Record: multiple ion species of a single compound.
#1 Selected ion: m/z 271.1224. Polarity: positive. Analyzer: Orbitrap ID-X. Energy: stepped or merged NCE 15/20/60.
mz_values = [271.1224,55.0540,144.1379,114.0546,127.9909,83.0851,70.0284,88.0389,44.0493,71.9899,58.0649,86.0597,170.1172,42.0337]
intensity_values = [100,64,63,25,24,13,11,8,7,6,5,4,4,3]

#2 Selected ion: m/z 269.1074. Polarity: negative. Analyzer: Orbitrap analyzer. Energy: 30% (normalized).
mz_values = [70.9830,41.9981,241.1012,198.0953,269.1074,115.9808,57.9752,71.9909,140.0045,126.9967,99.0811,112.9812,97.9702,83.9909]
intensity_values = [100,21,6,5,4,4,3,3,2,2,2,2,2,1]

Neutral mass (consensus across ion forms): 270.1151 from 271.1224 as [M+H]+; 270.1147 from 269.1074 as [M-H]-
So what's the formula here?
C11H18N4O2S
Annotated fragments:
from the [M-H]- precursor, 41.9981 CNO-
State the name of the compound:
3-(2-methylpropyl)-N-(1,2,3-thiadiazol-5-yl)morpholine-4-carboxamide
Structure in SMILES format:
CC(C)CC1COCCN1C(=O)Nc1cnns1
